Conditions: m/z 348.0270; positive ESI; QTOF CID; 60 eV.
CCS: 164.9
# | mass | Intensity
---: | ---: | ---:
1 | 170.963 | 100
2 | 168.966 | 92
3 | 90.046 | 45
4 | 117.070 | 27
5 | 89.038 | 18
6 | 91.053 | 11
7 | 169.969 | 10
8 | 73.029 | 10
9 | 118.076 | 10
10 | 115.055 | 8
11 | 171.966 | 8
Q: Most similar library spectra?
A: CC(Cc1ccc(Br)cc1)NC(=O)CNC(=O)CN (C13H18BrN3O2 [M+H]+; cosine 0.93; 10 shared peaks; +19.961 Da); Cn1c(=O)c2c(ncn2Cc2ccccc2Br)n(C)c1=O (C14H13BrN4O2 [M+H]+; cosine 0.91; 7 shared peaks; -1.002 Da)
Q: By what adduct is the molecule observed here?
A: [M+H]+
Q: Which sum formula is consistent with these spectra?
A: C13H18BrNO3S
Q: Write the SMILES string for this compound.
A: CC(C)(NC(=O)CCS(C)(=O)=O)c1ccccc1Br
